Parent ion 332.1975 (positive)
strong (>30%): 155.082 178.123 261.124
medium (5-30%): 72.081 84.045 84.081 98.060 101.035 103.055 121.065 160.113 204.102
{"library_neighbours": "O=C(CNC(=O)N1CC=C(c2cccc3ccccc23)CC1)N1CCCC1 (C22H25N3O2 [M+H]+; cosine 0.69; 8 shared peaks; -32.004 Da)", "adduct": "[M+H]+", "formula": "C18H25N3O3", "neutral_losses": "C4H9N (pyrrolidine) to 261.124", "smiles": "CC1CN(C(=O)NCC(=O)N2CCCC2)CC(c2ccccc2)O1", "instrument": "Bruker timsTOF Pro 2", "collision_energy": "stepped 20/40/60 eV", "ccs": "188.3"}
